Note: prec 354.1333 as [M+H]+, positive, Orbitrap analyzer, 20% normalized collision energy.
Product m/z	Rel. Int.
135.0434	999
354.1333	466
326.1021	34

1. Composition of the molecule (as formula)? C20H19NO5
2. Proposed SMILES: CCOC(=O)c1oc2cc(NC(=O)c3ccccc3OC)ccc2c1C
